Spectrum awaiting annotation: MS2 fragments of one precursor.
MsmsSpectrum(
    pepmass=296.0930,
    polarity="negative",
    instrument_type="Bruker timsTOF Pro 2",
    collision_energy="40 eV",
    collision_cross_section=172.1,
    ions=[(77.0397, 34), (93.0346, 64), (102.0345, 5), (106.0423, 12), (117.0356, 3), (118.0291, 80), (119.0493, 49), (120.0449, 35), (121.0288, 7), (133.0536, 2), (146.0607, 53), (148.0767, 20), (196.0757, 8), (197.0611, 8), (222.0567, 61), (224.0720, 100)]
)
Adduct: [M-H]-
Neutral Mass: 297.1001
Precursor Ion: C17H14NO4-
Fragments: 224.0720 C14H10NO2-; 222.0567 C14H8NO2-; 146.0607 C9H8NO-; 118.0291 C7H4NO-; 93.0346 C6H5O-
Neutral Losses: C3H6O2 (C3H6O2 (methyl acetate or propionic acid)) to 222.0567
Formula: C17H15NO4
Rdbe: 11
Groups: carboxylic acid; amide; benzene ring
Name: 3-(2,3,4,5-tetrahydro-1,4-benzoxazepine-4-carbonyl)benzoic acid
Smiles: O=C(O)c1cccc(C(=O)N2CCOc3ccccc3C2)c1
